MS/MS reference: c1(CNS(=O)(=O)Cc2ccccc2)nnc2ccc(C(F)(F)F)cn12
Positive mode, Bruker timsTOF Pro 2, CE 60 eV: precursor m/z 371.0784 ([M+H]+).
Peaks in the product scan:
large (>30%) | 91.0548 [C7H7+],135.0301,146.0223,188.0439 [C7H5F3N3+],215.0547 [C8H6F3N4+]
medium (5-30%) | 141.0266,162.0407,187.0362
Ion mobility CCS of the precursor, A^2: 174.8
